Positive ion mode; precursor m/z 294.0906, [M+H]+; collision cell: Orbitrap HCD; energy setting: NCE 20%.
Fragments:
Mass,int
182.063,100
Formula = C13H15N3O3S
Fragments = 182.063 C9H12NOS+
Groups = carboxylic acid, amide, thiophene, imidazole
Smiles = CCc1ccc(C(=O)NCCn2cnc(C(=O)O)c2)s1
